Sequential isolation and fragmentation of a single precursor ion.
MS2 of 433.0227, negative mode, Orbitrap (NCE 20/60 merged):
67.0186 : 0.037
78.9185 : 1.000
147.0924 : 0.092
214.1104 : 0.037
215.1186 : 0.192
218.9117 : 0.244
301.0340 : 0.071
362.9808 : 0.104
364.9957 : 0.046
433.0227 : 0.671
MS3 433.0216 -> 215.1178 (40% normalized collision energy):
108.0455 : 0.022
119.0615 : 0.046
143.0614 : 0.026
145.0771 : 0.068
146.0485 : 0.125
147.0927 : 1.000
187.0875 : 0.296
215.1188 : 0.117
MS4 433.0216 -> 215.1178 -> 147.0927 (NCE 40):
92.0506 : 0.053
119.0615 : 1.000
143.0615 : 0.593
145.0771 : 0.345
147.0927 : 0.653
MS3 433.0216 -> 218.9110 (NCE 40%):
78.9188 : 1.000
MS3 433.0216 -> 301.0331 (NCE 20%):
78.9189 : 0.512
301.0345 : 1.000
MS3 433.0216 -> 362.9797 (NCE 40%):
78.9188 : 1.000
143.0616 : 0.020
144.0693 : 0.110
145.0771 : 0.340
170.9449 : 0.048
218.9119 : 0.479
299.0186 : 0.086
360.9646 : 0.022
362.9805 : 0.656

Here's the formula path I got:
C19H18BrN2O3S- -(C6H3BrO2S)-> C13H15N2O- -(C4H4O)-> C9H11N2-
C19H18BrN2O3S- -(C13H14N2O)-> C6H4BrO2S-
C19H18BrN2O3S- -(C4H6O)-> C15H12BrN2O2S-
1. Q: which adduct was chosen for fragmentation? [M-H]-
2. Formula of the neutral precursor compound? C19H19BrN2O3S
3. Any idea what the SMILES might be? O=C(C1CC1)N1CCCc2ccc(NS(=O)(=O)c3ccc(Br)cc3)cc21
